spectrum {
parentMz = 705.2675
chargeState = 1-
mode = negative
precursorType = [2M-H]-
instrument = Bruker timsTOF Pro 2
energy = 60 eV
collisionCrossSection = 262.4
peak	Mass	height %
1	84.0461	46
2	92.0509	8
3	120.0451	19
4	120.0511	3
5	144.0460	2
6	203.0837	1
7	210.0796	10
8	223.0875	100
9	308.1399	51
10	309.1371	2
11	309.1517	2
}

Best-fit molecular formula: C19H19N3O4
Fragment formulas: 308.1399 C18H18N3O2-, 223.0875 C14H11N2O-, 92.0509 C6H6N-, 84.0461 C4H6NO-
Please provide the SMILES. O=C(O)c1cccc(C(=O)NC(CN2CCCC2=O)c2ccccc2)n1
